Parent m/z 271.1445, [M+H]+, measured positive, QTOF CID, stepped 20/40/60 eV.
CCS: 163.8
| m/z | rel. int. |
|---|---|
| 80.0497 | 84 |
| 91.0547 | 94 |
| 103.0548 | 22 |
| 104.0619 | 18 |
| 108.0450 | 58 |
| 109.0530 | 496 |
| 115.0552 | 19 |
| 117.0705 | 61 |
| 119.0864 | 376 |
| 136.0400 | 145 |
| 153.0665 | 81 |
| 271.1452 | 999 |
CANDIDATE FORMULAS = C16H18N2O2 (+1.5 ppm), C10H20F2N2O4 (-7.0 ppm), C10H23ClN2O4 (+9.6 ppm); 20 CHNOPSFCl formulas within 10 ppm
FORMULA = C16H18N2O2
RDBE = 9
SMILES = O=C(NCCc1ccccc1C)c1ccn(C)c(=O)c1
